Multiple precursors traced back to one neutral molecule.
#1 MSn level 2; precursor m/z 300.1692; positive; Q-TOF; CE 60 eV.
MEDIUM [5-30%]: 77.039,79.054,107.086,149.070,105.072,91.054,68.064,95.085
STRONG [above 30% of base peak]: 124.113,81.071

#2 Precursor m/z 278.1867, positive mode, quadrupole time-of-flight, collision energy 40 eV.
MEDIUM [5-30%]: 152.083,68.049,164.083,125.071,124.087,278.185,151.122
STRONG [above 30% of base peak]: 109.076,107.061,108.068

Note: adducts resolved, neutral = 277.1800 from 300.1692 as [M+Na]+; 277.1794 from 278.1867 as [M+H]+.
Formula	C15H23N3O2
Fragments	from the [M+H]+ precursor, 152.083 C7H10N3O+, 109.076 C6H9N2+, 108.068 C6H8N2+, 107.061 C6H7N2+, 68.049 C4H6N+
Smiles	Cc1cc(C(=O)NCC2CCOC2C(C)C)nc(C)n1
